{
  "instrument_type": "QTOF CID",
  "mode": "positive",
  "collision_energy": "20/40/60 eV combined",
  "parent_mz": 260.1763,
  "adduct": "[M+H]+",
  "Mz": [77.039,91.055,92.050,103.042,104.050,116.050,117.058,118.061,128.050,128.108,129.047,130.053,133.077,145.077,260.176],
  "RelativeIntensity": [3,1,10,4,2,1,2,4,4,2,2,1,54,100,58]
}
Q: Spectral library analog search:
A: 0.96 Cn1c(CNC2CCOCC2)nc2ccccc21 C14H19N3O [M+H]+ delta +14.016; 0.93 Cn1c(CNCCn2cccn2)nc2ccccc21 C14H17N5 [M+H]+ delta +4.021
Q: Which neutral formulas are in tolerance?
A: C15H21N3O (+2.2 ppm), C13H26NO2P (-4.2 ppm), C14H26ClNO (-4.9 ppm), C10H21F4N3 (+7.2 ppm), C8H18FN9 (+8.1 ppm); 6 CHNOPSFCl formulas within 10 ppm
Q: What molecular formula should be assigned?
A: C15H21N3O
Q: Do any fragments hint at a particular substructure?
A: 77.039 = phenyl
Q: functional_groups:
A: secondary amine; benzene ring; imidazole
Q: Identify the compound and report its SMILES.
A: Cn1c(CNCC2CCCOC2)nc2ccccc21
